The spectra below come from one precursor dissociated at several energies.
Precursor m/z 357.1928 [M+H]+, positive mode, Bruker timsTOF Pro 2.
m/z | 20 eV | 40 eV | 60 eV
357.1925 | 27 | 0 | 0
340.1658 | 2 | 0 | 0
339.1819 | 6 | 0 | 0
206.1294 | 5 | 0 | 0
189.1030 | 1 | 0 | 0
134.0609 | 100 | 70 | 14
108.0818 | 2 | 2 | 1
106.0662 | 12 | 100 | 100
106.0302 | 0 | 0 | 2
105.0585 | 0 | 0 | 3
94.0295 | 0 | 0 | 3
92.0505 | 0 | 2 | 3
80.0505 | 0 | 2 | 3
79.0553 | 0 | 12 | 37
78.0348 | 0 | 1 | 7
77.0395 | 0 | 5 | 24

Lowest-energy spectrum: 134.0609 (C8H8NO+) on top. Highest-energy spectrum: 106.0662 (C7H8N+) on top.
{"fragments": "134.0609 C8H8NO+; 106.0662 C7H8N+; 79.0553 C6H7+; 77.0395 C6H5+", "formula": "C19H24N4O3", "smiles": "O=C(NCC1CC(c2nc(C3CC3)no2)CC1O)c1cccn1C1CC1"}
